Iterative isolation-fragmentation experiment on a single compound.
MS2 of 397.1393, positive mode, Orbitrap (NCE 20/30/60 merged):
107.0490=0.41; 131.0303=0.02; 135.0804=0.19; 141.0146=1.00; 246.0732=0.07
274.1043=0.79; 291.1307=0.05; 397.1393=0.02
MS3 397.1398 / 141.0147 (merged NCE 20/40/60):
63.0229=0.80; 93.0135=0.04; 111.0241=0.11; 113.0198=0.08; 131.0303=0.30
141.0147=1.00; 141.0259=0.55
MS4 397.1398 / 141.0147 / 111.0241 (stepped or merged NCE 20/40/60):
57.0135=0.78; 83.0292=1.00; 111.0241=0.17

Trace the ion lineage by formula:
C19H23F2N2O3S+, minus C12H20N2O2S gives C7H3F2O+
1. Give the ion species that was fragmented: [M+H]+
2. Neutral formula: C19H22F2N2O3S
3. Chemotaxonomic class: Anilides
4. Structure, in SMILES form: CC(CNS(=O)(=O)C(C)C)c1ccc(NC(=O)c2cc(F)cc(F)c2)cc1
